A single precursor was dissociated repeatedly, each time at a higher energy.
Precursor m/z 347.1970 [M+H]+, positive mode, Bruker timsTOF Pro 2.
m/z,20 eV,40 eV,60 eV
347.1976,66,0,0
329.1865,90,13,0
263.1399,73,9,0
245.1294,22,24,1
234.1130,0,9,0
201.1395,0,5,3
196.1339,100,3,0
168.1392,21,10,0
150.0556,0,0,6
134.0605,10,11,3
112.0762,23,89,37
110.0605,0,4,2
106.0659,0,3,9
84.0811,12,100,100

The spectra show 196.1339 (C11H18NO2+) as the strongest signal at low energy, with 84.0811 (C5H10N+) taking its place at high energy.
FORMULA	C19H26N2O4
SMILES	CCC(C)C(=O)N1CCCC(C(=O)Nc2cc(C(=O)O)ccc2C)C1
